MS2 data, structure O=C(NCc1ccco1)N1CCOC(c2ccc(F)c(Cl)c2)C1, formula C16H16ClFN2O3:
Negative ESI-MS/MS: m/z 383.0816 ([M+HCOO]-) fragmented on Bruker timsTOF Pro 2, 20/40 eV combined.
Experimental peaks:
Big peaks (over 30%): 214.0439 337.0734
Mid-size peaks (5 to 30%): 171.0015 184.0321
